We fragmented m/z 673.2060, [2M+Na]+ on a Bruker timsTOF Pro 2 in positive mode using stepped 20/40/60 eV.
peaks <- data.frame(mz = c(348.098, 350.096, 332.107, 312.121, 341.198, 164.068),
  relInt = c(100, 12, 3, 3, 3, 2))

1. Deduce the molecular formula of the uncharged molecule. C16H20ClNO4
2. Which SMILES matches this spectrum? COC(=O)C1CCN(C(=O)COc2c(C)cccc2Cl)CC1
